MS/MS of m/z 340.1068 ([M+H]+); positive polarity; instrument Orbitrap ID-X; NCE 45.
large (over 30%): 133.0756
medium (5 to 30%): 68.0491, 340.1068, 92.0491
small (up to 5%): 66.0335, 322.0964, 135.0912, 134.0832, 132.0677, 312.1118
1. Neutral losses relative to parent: H2O (water) to 322.0964
2. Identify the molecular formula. C16H13F4N3O
3. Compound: 2-Cyclopropyl-N-[2-fluoro-3-(trifluoromethyl)phenyl]-6-methylpyrimidine-4-carboxamide
4. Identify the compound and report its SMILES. Cc1cc(C(=O)Nc2cccc(C(F)(F)F)c2F)nc(C2CC2)n1
